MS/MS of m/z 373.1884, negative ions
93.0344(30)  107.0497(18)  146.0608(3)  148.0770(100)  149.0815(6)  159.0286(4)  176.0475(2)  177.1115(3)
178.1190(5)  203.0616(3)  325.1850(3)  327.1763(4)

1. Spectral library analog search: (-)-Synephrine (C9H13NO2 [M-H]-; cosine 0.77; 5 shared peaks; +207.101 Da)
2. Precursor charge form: [M+HCOO]-
3. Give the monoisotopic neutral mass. 328.1899
4. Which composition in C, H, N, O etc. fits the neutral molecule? C18H24N4O2
5. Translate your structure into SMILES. Cc1nn(C)c(C)c1CCNC(=O)NC1c2ccccc2OC1C
6. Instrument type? Bruker timsTOF Pro 2
7. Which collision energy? 40 eV
8. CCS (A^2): 200.7
